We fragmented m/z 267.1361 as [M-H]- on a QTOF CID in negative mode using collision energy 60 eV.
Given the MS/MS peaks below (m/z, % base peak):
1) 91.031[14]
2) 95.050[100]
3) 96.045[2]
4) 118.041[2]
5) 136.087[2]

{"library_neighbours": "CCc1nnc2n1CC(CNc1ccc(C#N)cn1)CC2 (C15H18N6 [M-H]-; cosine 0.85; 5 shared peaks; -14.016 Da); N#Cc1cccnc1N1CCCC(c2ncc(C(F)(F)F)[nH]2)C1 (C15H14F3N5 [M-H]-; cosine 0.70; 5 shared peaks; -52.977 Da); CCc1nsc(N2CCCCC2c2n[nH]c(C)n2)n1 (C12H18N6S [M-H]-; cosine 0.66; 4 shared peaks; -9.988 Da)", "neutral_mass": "268.1436", "formula": "C14H16N6", "fragments": "95.050 C4H5N3-; 91.031 C5H3N2-", "smiles": "Cc1nnc2n1CC(CNc1ccc(C#N)cn1)CC2"}
